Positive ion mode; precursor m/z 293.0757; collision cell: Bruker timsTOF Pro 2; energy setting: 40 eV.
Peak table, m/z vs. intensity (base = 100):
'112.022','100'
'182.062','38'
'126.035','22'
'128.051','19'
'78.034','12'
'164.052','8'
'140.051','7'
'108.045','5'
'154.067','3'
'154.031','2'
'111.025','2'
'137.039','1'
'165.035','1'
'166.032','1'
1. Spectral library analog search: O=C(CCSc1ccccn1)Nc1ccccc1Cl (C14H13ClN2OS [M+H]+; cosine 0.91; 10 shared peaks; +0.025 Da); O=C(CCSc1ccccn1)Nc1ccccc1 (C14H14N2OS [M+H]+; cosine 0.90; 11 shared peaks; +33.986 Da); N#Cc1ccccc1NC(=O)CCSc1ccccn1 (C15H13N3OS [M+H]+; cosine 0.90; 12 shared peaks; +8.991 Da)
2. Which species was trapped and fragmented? [M+H]+
3. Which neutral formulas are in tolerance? C14H10F6 (-0.8 ppm), C14H13FN2O2S (+0.8 ppm), C8H19Cl2FN4S (-2.5 ppm), C7H10F2N8OS (+6.1 ppm); 54 CHNOPSFCl formulas within 10 ppm
4. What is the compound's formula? C14H13FN2O2S
5. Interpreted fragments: 182.062 C9H9FNO2+; 128.051 C6H7FNO+; 126.035 C6H5FNO+; 112.022 C5H6NS+; 78.034 C5H4N+
6. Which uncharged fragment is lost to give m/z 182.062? C5H5NS
7. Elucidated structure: c1(SCCC(=O)Nc2ccc(O)cc2F)ccccn1
8. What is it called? N-(2-fluoro-4-hydroxyphenyl)-3-(pyridin-2-ylsulfanyl)propanamide
